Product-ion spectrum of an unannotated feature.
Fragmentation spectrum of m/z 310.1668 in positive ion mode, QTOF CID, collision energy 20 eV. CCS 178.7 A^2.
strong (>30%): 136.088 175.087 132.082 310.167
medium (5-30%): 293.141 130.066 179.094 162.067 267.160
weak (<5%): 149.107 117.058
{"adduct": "[M+H]+", "formula": "C17H19N5O", "smiles": "O=C(Nc1ccc(C2CC2)nn1)NC(c1ccncc1)C1CC1", "name": "3-[cyclopropyl(pyridin-4-yl)methyl]-1-(6-cyclopropylpyridazin-3-yl)urea"}
